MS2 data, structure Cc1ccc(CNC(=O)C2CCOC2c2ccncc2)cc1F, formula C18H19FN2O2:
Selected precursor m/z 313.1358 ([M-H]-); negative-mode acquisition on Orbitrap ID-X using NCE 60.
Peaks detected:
# strong [above 30% of base peak]
41.0028, 120.0449
# medium [5-30%]
41.9982, 67.0185, 89.0387, 109.0454, 118.0657
